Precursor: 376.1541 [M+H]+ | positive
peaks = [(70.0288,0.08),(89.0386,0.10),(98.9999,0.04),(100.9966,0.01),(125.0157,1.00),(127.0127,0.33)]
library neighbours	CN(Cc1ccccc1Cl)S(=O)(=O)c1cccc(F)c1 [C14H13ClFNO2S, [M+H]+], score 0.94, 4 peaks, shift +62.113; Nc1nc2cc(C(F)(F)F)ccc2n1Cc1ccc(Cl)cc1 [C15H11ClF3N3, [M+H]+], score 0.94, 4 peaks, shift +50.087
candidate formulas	C18H22ClN5O2 (+1.7 ppm), C12H29N3O6S2 (-7.9 ppm), C16H21ClF3N5 (+8.2 ppm); 89 CHNOPSFCl formulas within 10 ppm
formula	C18H22ClN5O2
fragments	125.0157 C7H6Cl+; 89.0386 C7H5+; 70.0288 C3H4NO+
diagnostic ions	125.0157 = chlorobenzyl
smiles	C(=O)(c1cn(C(C)(C)C)nn1)N1CCN(Cc2ccc(Cl)cc2)C(=O)C1
instrument	Bruker timsTOF Pro 2
collision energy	60 eV
ccs	186.3
